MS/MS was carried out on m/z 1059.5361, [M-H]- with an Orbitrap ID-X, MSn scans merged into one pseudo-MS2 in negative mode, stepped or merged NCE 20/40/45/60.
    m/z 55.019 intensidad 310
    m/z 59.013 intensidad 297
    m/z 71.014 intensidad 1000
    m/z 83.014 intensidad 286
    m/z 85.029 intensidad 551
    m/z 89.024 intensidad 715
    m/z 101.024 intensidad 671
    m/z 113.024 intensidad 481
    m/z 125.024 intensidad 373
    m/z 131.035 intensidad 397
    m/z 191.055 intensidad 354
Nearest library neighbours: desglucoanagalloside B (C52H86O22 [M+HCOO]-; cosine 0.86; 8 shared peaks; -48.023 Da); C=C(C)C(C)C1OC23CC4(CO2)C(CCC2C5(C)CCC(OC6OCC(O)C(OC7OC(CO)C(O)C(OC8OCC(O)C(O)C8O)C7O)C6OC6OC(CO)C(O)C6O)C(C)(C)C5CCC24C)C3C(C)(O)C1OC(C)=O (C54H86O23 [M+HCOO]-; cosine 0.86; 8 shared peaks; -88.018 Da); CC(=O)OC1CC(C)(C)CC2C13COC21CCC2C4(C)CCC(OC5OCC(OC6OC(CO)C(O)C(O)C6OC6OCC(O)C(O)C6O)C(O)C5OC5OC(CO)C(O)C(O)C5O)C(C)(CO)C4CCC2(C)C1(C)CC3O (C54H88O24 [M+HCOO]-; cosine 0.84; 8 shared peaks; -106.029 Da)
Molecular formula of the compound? C52H84O22
What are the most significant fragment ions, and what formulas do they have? 101.024 C4H5O3-; 89.024 C3H5O3-; 71.014 C3H3O2-
RDB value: 11
Which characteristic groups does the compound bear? carboxylic acid; alcohol; glycoside
Identify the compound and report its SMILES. C(=O)(O)C12CCC(C)(C)CC1C1=CCC3C4(C)CCC(OC5OC(COC6OCC(O)C(O)C6OC6OCC(O)C(O)C6O)C(O)C(O)C5OC5OC(CO)C(O)C(O)C5O)C(C)(C)C4CCC3(C)C1(C)CC2O
Known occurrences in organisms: Pithecellobium dulce, Albizia inundata
